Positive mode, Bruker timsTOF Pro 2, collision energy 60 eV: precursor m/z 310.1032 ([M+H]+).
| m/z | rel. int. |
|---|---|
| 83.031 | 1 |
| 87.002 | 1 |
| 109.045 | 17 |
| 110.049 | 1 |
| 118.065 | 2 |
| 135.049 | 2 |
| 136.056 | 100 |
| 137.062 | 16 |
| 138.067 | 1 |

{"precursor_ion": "C14H17FN3O2S+", "fragments": "136.056 C8H7FN+; 109.045 C7H6F+", "diagnostic_ions": "109.045 = fluorobenzyl", "formula": "C14H16FN3O2S", "groups": "aniline nitrogen, sulfonamide, benzene ring, imidazole, aryl fluoride", "name": "4-fluoro-1-{[1-(propan-2-yl)-1H-imidazol-4-yl]sulfonyl}-2,3-dihydro-1H-indole", "smiles": "n1(C(C)C)cnc(S(=O)(=O)N2CCc3c(F)cccc32)c1"}
